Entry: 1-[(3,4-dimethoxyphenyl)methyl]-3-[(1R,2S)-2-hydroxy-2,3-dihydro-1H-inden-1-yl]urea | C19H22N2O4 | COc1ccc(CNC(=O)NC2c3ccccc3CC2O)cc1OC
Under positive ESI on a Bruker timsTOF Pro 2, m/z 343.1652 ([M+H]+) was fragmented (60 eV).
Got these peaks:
77.039 319 C6H5+
78.047 51 C6H6+
79.055 427 C6H7+
90.047 117 C7H6+
91.055 260 C7H7+
103.055 247 C8H7+
105.034 91 C7H5O+
105.070 730 C8H9+
106.041 174 C7H6O+
107.050 798 C7H7O+
115.055 250 C9H7+
118.042 33 C8H6O+
133.066 658 C9H9O+
135.045 262 C8H7O2+
136.053 158 C8H8O2+
151.076 999 C9H11O2+
